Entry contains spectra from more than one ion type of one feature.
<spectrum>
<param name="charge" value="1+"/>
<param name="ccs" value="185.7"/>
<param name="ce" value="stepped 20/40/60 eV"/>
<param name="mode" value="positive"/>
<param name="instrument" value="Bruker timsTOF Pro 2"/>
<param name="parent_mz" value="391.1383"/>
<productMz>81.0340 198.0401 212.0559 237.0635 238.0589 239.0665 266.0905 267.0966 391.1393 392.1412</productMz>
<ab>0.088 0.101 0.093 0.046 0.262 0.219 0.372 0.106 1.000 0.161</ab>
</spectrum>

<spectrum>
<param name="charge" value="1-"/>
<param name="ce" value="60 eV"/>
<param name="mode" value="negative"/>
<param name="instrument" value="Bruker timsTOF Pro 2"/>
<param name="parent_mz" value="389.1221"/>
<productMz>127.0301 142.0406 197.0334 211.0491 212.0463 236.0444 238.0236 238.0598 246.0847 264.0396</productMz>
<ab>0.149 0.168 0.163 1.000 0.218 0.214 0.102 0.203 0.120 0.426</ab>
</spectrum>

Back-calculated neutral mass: 390.1310 from 391.1383 as [M+H]+, 390.1294 from 389.1221 as [M-H]-.
FORMULA: C19H17F3N4O2
FRAGMENTS: from the [M+H]+ precursor, 266.0905 C13H11F3N3+, 238.0589 C11H7F3N3+, 237.0635 C12H8F3N2+, 198.0401 C9H5F3N2+, 81.0340 C5H5O+
NAME: N-[(furan-2-yl)methyl]-1-[2-(trifluoromethyl)quinazolin-4-yl]pyrrolidine-2-carboxamide
SMILES: O=C(NCc1ccco1)C1CCCN1c1nc(C(F)(F)F)nc2ccccc12
